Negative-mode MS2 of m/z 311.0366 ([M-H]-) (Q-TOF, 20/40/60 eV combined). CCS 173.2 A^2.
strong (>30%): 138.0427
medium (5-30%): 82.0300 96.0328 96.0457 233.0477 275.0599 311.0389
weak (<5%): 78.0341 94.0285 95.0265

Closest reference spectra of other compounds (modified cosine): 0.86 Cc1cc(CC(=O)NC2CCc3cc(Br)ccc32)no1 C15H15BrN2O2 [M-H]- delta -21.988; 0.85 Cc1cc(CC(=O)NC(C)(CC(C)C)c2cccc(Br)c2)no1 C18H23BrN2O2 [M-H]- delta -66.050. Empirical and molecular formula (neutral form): C14H14Cl2N2O2. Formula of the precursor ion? C14H13Cl2N2O2-. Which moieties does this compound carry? amide, benzene ring, aryl chloride. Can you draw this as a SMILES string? Cc1cc(CC(=O)NC(C)c2ccc(Cl)cc2Cl)no1.
